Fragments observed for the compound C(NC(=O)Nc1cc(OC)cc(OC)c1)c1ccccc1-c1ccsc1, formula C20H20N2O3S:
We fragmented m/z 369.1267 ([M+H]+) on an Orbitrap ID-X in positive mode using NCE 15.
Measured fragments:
154.0861   0.08 = C8H12NO2+
173.0420   1.00 = C11H9S+
180.0656   0.11 = C9H10NO3+
190.0685   0.03 = C11H12NS+
197.0920   0.52 = C9H13N2O3+
209.0921   0.12 = C10H13N2O3+
369.1259   0.19 = C20H21N2O3S+
